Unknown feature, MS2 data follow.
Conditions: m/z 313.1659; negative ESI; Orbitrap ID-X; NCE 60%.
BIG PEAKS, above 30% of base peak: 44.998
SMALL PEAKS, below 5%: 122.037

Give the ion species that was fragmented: [M+HCOO]-. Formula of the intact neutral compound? C15H24O4. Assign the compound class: Oxepanes. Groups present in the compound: alcohol; epoxide. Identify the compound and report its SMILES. OC1C2OC2(C)C(O)CC12C(C(=C)C)CC(O)C2C.
